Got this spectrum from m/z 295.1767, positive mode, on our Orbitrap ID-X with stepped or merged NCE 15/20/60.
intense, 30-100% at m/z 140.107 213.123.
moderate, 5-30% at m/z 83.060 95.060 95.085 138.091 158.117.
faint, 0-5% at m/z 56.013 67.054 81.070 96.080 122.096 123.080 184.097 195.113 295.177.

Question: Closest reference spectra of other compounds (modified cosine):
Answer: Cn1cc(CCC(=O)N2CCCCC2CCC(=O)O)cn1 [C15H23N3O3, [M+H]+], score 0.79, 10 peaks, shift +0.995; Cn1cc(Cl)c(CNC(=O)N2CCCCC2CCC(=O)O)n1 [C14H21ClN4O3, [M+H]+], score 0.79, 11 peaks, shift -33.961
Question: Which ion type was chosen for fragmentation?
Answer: [M+H]+
Question: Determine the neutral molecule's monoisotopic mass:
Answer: 294.1692
Question: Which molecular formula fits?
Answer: C14H22N4O3
Question: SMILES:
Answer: Cc1[nH]ncc1CNC(=O)N1CCCCC1CCC(=O)O
